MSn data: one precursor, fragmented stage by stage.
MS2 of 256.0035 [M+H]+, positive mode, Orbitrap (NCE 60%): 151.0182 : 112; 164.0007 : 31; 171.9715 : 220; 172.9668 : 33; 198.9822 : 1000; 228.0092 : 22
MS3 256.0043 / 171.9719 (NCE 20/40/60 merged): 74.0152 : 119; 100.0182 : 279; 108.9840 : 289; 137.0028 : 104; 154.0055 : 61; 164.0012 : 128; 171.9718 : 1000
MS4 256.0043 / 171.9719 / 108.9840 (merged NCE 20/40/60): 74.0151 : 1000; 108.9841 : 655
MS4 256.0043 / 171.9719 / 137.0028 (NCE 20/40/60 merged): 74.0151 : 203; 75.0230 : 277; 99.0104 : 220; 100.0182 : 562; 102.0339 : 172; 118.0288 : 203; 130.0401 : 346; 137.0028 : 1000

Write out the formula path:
C10H8Cl2N3O+, minus C3H4N2O gives C7H4Cl2N+, minus CH2ClN gives C6H2Cl+
C10H8Cl2N3O+, minus C3H4N2O gives C7H4Cl2N+, minus Cl gives C7H4ClN+
Question: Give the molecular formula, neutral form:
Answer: C10H7Cl2N3O
Question: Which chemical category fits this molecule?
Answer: Organoheterocyclic compounds > Diazanaphthalenes > Benzodiazines
Question: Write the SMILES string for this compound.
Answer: O=C1CN2Cc3c(ccc(Cl)c3Cl)NC2=N1
Question: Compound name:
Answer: anagrelide
